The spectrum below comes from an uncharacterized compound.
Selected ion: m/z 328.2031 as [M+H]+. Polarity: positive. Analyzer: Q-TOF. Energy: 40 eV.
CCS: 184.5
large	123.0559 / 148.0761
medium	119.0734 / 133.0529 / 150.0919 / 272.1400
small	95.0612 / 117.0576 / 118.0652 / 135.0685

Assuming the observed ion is [M+H]+, M is 328.2031 - 1.0073 = 327.1958 Da.
How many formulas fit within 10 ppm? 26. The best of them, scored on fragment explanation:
C16H26FN3O3 0.0 ppm, 92%
C19H25N3O2 +3.5 ppm, 100%
C14H26ClN7 +6.1 ppm, 78%
C16H29N3O2S -6.8 ppm, 92%
C12H22FN9O +8.2 ppm, 92%
C19H25N3O2 accounts for the largest share of fragment intensity and is selected (+3.5 ppm, RDBE 9).
Here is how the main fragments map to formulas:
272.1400 C15H18N3O2+, loss of butene (C4H8)
150.0919 C9H12NO+, loss of C10H14N2O
148.0761 C9H10NO+, loss of C10H16N2O
133.0529 C8H7NO+, loss of C11H19N2O
123.0559 C6H7N2O+, loss of C13H19NO
119.0734 C8H9N+, loss of C11H17N2O2
Cleaved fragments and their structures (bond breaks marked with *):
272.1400 *n1nc(C)c(C(=O)N2CCc3cc(OC)ccc32)c1C
150.0919 *N1CCc2cc(OC)ccc21
148.0761 *N1CCc2cc(OC)ccc21
133.0529 *Oc1ccc2c(c1)CCN2*
Output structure COc1ccc2c(c1)CCN2C(=O)c1c(C)nn(C(C)(C)C)c1C, formula C19H25N3O2.
Some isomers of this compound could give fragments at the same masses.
